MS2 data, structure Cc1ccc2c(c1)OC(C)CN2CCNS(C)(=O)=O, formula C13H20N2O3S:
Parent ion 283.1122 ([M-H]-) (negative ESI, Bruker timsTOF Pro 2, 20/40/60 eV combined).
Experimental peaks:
93.9972 -- 100 (CH4NO2S-)
283.1137 -- 46 (C13H19N2O3S-)
78.9739 -- 34 (HNO2S-)
205.1347 -- 27 (C12H17N2O-)
121.0534 -- 17 (C7H7NO-)
162.0932 -- 10 (C10H12NO-)
188.1077 -- 5 (C12H14NO-)
148.0770 -- 3 (C9H10NO-)
63.9633 -- 2 (O2S-)
CCS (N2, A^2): 168.5
